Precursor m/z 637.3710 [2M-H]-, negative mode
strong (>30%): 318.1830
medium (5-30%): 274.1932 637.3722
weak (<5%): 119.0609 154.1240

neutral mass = 319.1896
formula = C17H25N3O3
precursor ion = C34H49N6O6-
smiles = CC(C)(C(=O)NC1CCCn2nc(C(=O)O)cc21)C1CCCC1
instrument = Bruker timsTOF Pro 2
collision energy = stepped 20/40/60 eV
ccs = 249.8
